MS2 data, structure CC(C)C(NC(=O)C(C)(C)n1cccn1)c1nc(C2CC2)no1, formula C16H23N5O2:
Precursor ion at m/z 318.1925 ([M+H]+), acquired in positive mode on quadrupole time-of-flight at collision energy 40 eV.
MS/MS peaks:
69.034 8
69.045 19
95.086 14
109.077 100
112.112 69
140.108 12
165.103 8
222.161 7
Ion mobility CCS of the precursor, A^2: 175.4
